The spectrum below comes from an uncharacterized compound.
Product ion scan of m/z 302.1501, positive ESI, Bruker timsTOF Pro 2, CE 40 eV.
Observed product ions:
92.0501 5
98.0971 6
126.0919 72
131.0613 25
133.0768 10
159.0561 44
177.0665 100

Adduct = [M+H]+
Formula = C16H19N3O3
Smiles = Cn1cnc2cc(C(=O)OCCN3CCCCC3=O)ccc21
